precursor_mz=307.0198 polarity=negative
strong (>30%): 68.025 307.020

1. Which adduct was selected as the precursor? [M-H]-
2. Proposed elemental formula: C12H13BrN4O
3. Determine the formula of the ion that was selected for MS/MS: C12H12BrN4O-
4. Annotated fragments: 68.025 C2H2N3-
5. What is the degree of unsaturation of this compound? 8
6. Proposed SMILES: CC(Cn1cncn1)C(=O)Nc1ccc(Br)cc1
7. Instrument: Orbitrap ID-X
8. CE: merged NCE 20/30/60
